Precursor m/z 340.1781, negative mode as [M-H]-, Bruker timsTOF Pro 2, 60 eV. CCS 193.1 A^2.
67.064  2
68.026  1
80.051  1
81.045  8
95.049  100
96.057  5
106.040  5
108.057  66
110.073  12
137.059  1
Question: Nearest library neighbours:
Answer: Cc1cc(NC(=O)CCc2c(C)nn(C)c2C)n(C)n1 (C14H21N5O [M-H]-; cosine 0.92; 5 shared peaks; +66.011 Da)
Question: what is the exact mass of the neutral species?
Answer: 341.1852
Question: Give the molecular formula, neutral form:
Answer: C18H23N5O2
Question: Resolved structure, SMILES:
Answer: CNC(=O)Cn1nc(NC(=O)NC2CCCc3ccccc32)cc1C
